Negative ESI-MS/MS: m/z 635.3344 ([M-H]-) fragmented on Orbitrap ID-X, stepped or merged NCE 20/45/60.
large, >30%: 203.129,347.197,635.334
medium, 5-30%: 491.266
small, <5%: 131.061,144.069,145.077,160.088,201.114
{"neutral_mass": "636.3437", "formula": "C38H40N10", "fragments": "491.266 C29H31N8-; 347.197 C20H23N6-; 160.088 C9H10N3-; 131.061 C8H7N2-", "smiles": "Cc1ccc2nc(CN(CCN(Cc3nc4ccc(C)cc4[nH]3)Cc3nc4ccc(C)cc4[nH]3)Cc3nc4ccc(C)cc4[nH]3)[nH]c2c1"}
